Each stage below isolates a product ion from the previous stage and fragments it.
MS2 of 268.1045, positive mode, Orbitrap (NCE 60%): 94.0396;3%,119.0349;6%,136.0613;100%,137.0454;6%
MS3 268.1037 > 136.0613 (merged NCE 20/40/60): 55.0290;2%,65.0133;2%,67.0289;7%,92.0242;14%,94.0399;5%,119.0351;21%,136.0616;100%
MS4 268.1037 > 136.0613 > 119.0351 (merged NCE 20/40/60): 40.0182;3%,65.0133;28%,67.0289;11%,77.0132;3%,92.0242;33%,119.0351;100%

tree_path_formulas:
C10H14N5O4+ -(C5H8O4)-> C5H6N5+ -(H3N)-> C5H3N4+
Adduct: [M+H]+
Formula: C10H13N5O4
Smiles: n1(C2OC(CO)C(O)C2O)cnc2c(N)ncnc21
